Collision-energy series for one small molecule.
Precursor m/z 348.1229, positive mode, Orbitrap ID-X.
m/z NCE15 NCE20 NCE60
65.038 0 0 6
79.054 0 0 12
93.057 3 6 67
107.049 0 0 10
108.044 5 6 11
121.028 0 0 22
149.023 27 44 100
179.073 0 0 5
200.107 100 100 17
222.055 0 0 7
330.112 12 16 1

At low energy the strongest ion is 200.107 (C13H14NO+), but at high energy 149.023 (C8H5O3+) outgrows it.
adduct: [M+H]+
fragments: 330.112 C21H16NO3+, 200.107 C13H14NO+, 149.023 C8H5O3+, 121.028 C7H5O2+, 108.044 C6H6NO+, 107.049 C7H7O+, 93.057 C6H7N+, 79.054 C6H7+
formula: C21H17NO4
smiles: Cc1ccc(Oc2ccc(NC(=O)c3ccccc3C(=O)O)cc2)cc1
name: 2-[[4-(4-methylphenoxy)phenyl]carbamoyl]benzoic acid
